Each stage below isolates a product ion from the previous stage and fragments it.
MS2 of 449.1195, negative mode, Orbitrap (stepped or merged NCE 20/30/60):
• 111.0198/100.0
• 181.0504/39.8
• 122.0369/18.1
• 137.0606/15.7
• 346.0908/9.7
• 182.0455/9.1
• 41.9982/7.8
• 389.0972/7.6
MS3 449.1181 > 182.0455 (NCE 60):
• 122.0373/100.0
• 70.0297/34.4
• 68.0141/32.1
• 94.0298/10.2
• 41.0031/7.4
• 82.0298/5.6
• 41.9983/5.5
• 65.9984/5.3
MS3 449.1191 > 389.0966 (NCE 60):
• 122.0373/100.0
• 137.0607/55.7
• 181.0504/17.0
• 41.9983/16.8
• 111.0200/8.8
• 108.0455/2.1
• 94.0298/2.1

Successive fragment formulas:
C20H21N2O10- -(C12H13NO6)-> C8H8NO4-
C20H21N2O10- -(C2H4O2)-> C18H17N2O8-
1. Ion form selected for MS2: [M-H]-
2. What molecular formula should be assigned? C20H22N2O10
3. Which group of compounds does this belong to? Pyrimidine nucleosides
4. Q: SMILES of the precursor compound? COc1cc(O)cc(C)c1C(=O)OC1C(CO)OC(n2ccc(=O)[nH]c2=O)C1OC(C)=O
5. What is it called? kipukasin B
